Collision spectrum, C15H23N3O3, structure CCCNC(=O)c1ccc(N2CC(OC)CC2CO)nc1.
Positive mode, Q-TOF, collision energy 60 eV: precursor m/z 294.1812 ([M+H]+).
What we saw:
peak_mz	Rel. Int.	annotation
78.0337	100.0	C5H4N+
80.0494	27.8	C5H6N+
116.0492	25.8
117.0454	46.9	C7H5N2+
117.0576	35.1
119.0608	87.4	C7H7N2+
121.0403	53.8	C6H5N2O+
130.0652	23.3
131.0609	59.5	C8H7N2+
132.0702	51.0	C8H8N2+
133.0757	29.7	C8H9N2+
144.0650	31.3
147.0556	53.8	C8H7N2O+
157.0764	47.9	C10H9N2+
158.0819	61.9
159.0912	28.0	C10H11N2+
162.0667	48.1	C8H8N3O+
192.1140	25.2	C10H14N3O+
204.1130	87.2	C11H14N3O+
Collision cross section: 174.9
